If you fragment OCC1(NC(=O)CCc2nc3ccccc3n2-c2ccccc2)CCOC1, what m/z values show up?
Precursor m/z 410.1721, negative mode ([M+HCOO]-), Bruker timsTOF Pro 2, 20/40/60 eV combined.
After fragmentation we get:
DOMINANT (over 30%): 364.1661 [C21H22N3O3-], 221.1083 [C15H13N2-]
INTERMEDIATE (5 to 30%): 247.0876 [C16H11N2O-], 219.0926 [C15H11N2-], 130.0532 [C8H6N2-]
CCS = 199.1
